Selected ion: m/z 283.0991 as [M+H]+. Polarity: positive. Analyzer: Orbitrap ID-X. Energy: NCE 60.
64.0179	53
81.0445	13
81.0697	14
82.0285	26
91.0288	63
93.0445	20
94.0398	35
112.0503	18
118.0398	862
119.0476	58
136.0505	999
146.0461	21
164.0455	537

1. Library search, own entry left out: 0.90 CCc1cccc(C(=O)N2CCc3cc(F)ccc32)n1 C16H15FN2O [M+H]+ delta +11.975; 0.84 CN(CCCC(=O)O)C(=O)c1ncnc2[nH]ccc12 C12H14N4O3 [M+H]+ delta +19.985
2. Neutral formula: C15H11FN4O
3. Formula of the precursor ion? C15H12FN4O+
4. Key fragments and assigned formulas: 119.0476 C6H5N3+, 118.0398 C6H4N3+
5. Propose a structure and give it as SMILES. O=C(c1ccnc2nc[nH]c12)N1CCc2ccc(F)cc21
